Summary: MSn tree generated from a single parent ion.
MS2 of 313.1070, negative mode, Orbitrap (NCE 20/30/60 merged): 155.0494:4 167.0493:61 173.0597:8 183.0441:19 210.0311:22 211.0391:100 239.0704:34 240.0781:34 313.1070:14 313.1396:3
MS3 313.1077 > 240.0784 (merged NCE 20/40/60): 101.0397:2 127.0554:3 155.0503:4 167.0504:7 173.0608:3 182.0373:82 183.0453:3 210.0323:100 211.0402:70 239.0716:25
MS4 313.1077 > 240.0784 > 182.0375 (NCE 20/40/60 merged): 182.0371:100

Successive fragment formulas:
C18H17O5- -(C3H5O2)-> C15H12O3- -(C3H6O)-> C12H6O2-
Which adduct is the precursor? [M-H]-. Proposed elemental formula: C18H18O5. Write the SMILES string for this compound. CCOc1ccc(C(=O)c2ccccc2C(=O)O)cc1OCC.
